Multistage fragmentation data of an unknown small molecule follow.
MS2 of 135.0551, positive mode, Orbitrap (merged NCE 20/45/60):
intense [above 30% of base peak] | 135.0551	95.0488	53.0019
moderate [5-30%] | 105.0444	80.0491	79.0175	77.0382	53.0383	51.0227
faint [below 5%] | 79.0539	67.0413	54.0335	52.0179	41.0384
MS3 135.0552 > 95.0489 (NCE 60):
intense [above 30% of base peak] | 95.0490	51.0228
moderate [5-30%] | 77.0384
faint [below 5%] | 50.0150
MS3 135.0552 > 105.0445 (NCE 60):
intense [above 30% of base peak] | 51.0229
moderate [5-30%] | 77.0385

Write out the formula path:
C7H7N2O+ -(CN2)-> C6H7O+
C7H7N2O+ -(CH2O)-> C6H5N2+
Adduct: [M+H-H2O]+
What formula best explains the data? C7H8N2O2
Structure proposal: O=C(O)c1cc2n(n1)CCC2
